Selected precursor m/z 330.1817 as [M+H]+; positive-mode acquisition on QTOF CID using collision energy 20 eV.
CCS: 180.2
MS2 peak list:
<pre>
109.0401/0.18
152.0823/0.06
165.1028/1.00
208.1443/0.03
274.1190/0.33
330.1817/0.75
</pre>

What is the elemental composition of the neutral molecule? C18H23N3O3. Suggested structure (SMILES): c12ccc(O)cc1OCCN(C(=O)c1cnn(C(C)CC)c1C)C2.
